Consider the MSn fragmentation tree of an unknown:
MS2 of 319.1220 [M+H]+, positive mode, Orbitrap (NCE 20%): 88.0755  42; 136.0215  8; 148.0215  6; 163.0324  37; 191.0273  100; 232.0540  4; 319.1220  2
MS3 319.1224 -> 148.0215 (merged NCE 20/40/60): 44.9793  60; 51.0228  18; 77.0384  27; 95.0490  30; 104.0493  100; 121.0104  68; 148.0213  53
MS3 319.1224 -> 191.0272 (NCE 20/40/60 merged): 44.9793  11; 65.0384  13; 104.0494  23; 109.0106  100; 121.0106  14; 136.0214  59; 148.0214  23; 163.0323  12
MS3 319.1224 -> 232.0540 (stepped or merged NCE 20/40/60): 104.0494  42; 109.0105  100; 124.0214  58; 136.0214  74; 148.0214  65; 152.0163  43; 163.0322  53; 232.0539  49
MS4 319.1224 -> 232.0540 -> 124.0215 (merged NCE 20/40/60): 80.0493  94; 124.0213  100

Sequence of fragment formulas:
C15H19N4O2S+ -(C7H13N3O2)-> C8H6NS+
C15H19N4O2S+ -(C4H9NO)-> C11H10N3OS+ -(C5H4N2O)-> C6H6NS+
{"formula": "C15H18N4O2S", "smiles": "Cc1nc(C#N)c(NCC(c2cccs2)N2CCOCC2)o1"}
